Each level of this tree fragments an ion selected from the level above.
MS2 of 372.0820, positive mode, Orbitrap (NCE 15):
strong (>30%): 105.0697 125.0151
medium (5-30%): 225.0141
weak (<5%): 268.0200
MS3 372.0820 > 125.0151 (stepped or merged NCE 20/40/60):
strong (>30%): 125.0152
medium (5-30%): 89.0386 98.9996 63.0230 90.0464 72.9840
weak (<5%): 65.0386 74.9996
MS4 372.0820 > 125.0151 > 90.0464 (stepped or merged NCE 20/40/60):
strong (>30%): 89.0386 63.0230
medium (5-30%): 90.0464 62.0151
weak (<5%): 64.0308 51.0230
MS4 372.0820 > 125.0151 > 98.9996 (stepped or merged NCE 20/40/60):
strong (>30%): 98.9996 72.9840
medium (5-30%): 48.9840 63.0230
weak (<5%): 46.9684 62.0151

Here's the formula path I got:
C20H19ClNO2S+ -(C13H13NO2S)-> C7H6Cl+ -(Cl)-> C7H6+
C20H19ClNO2S+ -(C13H13NO2S)-> C7H6Cl+ -(C2H2)-> C5H4Cl+
Adduct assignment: [M+H]+. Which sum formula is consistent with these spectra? C20H18ClNO2S. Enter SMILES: CC(NC(=O)c1sccc1OCc1ccc(Cl)cc1)c1ccccc1.
